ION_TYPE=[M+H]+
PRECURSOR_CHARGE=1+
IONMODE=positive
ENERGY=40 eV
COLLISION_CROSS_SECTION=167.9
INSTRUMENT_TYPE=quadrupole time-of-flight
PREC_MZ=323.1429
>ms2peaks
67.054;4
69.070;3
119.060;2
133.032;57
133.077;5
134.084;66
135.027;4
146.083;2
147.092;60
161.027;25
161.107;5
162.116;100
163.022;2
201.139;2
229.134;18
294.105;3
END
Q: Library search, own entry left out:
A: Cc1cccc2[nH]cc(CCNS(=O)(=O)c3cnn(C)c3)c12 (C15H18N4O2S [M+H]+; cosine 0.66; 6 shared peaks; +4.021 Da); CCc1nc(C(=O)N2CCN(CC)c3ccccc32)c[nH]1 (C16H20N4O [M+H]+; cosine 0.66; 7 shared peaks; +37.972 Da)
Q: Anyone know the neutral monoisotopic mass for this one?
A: 322.1351
Q: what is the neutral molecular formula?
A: C16H22N2O3S
Q: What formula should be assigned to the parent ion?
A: C16H23N2O3S+
Q: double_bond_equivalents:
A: 7
Q: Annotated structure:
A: CCN1CCN(C(=O)CC2CCS(=O)(=O)C2)c2ccccc21
